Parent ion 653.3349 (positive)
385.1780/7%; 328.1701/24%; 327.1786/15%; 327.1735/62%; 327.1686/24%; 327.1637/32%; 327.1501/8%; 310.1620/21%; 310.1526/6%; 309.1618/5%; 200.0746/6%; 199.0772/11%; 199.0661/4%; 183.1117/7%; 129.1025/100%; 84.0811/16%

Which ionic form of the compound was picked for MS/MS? [2M+H]+. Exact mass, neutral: 326.1630. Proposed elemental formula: C19H22N2O3. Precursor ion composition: C38H45N4O6+. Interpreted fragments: 327.1686 C19H23N2O3+; 129.1025 C6H13N2O+; 84.0811 C5H10N+. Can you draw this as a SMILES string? O=C(CCOc1ccc2ccccc2c1)NC1CCCCNC1=O. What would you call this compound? 3-(naphthalen-2-yloxy)-N-(2-oxoazepan-3-yl)propanamide. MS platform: Bruker timsTOF Pro 2. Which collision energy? 40 eV. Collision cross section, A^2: 243.6.
